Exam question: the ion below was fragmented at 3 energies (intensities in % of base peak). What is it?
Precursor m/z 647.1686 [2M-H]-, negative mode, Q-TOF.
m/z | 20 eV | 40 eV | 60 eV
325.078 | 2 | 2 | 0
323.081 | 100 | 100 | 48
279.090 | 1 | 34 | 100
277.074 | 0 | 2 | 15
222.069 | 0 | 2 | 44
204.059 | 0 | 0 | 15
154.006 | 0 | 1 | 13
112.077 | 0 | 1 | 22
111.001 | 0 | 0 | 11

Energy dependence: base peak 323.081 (C15H16ClN2O4-) at low CE -> 279.090 (C14H16ClN2O2-) at high CE.
Question: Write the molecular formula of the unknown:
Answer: C15H17ClN2O4
Question: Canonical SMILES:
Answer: CNC(=O)C1CCC(C(=O)O)N(C(=O)c2ccc(Cl)cc2)C1
